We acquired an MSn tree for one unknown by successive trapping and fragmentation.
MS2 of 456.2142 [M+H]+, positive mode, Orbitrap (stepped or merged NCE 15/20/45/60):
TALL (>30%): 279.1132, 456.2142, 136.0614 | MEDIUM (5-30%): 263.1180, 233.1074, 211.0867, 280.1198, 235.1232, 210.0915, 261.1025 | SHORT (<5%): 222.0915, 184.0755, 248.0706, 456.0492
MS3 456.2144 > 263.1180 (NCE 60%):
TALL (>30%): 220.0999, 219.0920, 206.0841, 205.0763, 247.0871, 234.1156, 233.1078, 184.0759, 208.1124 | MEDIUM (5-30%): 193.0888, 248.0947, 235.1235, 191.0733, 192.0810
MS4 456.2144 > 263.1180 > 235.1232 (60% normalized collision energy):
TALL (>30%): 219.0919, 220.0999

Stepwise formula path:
C25H26N7O2+ -(C8H11N5O)-> C17H15N2O+ -(CO)-> C16H15N2+
formula: C25H25N7O2
smiles: CC(Nc1ncnc(N)c1C#N)c1cc2cccc(-c3ccc(=O)n(C)c3)c2c(=O)n1C(C)C
